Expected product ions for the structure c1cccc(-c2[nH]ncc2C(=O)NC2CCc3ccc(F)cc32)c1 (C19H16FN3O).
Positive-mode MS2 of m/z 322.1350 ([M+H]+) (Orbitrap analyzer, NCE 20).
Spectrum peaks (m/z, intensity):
S (> 30 %): 188.0819 | M (5–30 %): 135.0603 171.0554 | W (≤ 5 %): 322.1354
